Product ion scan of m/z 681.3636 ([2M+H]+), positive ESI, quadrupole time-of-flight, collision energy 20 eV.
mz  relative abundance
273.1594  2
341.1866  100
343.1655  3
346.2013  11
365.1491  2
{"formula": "C20H24N2O3", "precursor_ion": "C40H49N4O6+", "groups": "amide; benzene ring; piperidine; furan", "smiles": "CC(=O)NCc1ccc(C(=O)N2CCC(C)CC2c2ccco2)cc1", "name": "N-({4-[2-(furan-2-yl)-4-methylpiperidine-1-carbonyl]phenyl}methyl)acetamide"}
